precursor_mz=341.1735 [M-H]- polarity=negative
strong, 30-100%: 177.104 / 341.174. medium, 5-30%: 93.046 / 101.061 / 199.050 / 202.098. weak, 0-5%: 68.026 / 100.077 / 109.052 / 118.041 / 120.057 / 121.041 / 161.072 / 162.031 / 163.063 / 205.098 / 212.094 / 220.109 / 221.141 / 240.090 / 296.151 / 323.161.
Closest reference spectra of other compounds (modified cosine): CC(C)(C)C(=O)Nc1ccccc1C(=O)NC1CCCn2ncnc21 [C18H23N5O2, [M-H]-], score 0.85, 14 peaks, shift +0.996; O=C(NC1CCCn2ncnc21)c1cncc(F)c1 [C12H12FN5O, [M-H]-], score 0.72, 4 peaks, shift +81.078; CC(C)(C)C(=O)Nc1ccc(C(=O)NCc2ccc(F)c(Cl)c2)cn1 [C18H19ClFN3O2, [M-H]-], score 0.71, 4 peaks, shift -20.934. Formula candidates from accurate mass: C17H22N6O2 (+1.0 ppm), C22H27FS (-2.8 ppm), C15H32FO3PS (+4.1 ppm), C19H28F2OS (-6.2 ppm); 44 CHNOPSFCl formulas within 10 ppm. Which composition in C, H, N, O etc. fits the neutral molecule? C17H22N6O2. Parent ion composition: C17H21N6O2-. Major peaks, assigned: 240.090 C12H10N5O-; 220.109 C11H14N3O2-; 202.098 C11H12N3O-; 199.050 C11H7N2O2-; 177.104 C10H13N2O-; 93.046 C5H5N2-; 68.026 C2H2N3-. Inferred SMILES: n12ncnc1C(NC(=O)c1cnccc1NC(=O)C(C)(C)C)CCC2. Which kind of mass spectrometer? Bruker timsTOF Pro 2. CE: 40 eV. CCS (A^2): 179.5.
